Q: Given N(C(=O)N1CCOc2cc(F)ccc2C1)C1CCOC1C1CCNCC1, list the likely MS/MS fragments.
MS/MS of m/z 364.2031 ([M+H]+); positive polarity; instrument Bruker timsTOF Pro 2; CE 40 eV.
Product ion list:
M/Z:
110.097; 123.061; 151.056; 154.123; 168.083; 194.061; 197.129
relative abundance:
19; 6; 17; 8; 11; 23; 100
CCS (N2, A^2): 180.2
